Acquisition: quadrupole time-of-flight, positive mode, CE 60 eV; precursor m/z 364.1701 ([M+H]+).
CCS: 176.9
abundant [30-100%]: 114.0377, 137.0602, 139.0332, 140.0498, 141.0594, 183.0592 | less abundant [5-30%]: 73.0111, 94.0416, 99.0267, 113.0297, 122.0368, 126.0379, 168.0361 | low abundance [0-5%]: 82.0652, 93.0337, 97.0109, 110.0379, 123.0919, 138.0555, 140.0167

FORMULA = C18H25N3O3S
GROUPS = methoxy, urea, benzene ring, thiazole
SMILES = CCOc1ccc(CNC(=O)NC(C)c2sc(C)nc2C)cc1OC
